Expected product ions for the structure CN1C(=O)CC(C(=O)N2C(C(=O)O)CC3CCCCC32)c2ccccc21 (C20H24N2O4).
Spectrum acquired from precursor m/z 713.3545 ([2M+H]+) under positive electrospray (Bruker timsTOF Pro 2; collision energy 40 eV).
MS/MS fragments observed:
Dominant, 30-100%: [311.1752; 357.1818]
Intermediate, 5-30%: [160.0759; 170.1175]
Minor, 0-5%: [124.1114]
CCS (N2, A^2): 261.7
